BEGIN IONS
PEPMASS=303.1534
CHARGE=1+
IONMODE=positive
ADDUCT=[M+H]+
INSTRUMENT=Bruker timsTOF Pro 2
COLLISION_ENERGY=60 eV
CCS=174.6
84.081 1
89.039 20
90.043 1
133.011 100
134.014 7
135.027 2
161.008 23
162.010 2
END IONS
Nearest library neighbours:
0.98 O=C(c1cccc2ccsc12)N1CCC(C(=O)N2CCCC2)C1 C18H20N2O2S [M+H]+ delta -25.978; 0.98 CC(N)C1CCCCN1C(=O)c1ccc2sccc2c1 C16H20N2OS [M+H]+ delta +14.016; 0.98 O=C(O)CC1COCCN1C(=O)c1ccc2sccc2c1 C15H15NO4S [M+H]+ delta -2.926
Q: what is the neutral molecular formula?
C17H22N2OS
Which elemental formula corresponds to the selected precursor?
C17H23N2OS+
Main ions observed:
133.011 C8H5S+
State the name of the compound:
N-(piperidin-4-yl)-N-propyl-1-benzothiophene-5-carboxamide
SMILES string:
C1CNCCC1N(CCC)C(=O)c1ccc2sccc2c1
